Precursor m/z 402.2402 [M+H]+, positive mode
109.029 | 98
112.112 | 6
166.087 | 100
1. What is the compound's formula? C22H31N3O4
2. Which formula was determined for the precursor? C22H32N3O4+
3. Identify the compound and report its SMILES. Cc1occc1C(=O)N(C)CCN(CCN1CCCCC1)C(=O)c1ccoc1C
4. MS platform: Bruker timsTOF Pro 2
5. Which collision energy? 60 eV
6. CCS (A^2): 187.2
